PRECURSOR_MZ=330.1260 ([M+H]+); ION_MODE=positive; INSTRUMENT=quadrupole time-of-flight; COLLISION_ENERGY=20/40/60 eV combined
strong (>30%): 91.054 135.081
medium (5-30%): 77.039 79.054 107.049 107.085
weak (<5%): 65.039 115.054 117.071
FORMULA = C17H19N3O2S
NAME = 2-(2-{[(2-ethoxyphenyl)methyl]sulfanyl}ethyl)-2H,3H-[1,2,4]triazolo[4,3-a]pyridin-3-one
SMILES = CCOc1ccccc1CSCCn1nc2ccccn2c1=O
